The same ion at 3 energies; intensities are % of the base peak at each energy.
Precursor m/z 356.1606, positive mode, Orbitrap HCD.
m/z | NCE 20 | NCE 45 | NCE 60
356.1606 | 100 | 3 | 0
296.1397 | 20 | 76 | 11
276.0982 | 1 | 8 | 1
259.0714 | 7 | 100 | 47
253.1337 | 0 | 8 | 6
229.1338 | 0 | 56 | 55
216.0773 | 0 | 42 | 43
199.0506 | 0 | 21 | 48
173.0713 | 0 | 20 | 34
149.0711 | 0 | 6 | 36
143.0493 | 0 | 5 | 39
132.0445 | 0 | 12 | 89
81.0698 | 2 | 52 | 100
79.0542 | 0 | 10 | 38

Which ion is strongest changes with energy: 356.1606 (C19H22N3O4+) at the low end, 81.0698 (C6H9+) at the high end.
1. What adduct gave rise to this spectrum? [M+H]+
2. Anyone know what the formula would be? C19H21N3O4
3. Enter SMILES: COC(=O)Cc1cc(=O)n(-c2ccc(C(=O)N3C4CCC3CC4)cc2)[nH]1
